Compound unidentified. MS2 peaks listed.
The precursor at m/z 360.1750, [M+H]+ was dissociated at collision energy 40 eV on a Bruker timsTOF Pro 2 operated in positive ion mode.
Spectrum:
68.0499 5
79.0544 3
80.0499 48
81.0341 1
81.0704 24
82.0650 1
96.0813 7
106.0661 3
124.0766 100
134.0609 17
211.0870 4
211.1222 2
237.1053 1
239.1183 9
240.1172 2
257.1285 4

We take [M+H]+, so the intact neutral weighs 360.1750 - 1.0073 = 359.1677 Da.
Accurate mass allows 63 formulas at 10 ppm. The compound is C19H25N3O2S (+2.7 ppm, 9 rings plus double bonds).
Fragments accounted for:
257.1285 C15H17N2O2+, loss of C4H9NS
239.1183 C15H15N2O+, loss of C4H11NOS
211.0870 C13H11N2O+, loss of C6H15NOS
134.0609 C8H8NO+, loss of C11H18N2OS
124.0766 C7H10NO+, loss of C12H16N2OS
96.0813 C6H10N+, loss of C13H16N2O2S
81.0704 C6H9+, loss of C13H17N3O2S
80.0499 C5H6N+, loss of C14H20N2O2S
68.0499 C4H6N+, loss of C15H20N2O2S
Fragments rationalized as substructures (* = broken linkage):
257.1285 *C(=O)c1cccc(NC(=O)C2CC3CCC2N3)c1C
211.0870 *c1cccc(NC(=O)C2CC3CCC2N3)c1*
124.0766 *C(=O)C1CC2CCC1N2
96.0813 *C1CC2CCC1N2
Candidate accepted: Cc1c(NC(=O)C2CC3CCC2N3)cccc1C(=O)N1CCSCC1, C19H25N3O2S.
